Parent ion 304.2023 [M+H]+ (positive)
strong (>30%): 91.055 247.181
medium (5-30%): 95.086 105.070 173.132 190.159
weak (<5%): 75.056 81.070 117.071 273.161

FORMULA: C17H25N3O2
FRAGMENTS: 247.181 C15H23N2O+, 190.159 C13H20N+, 91.055 C7H7+
DIAGNOSTIC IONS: 91.055 = benzyl/tropylium
GROUPS: amide; urea; benzene ring
SMILES: CNC(=O)NCC(=O)NCC1(Cc2ccccc2)CCCC1
INSTRUMENT: Bruker timsTOF Pro 2
COLLISION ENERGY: 20/40/60 eV combined
CCS: 173.4
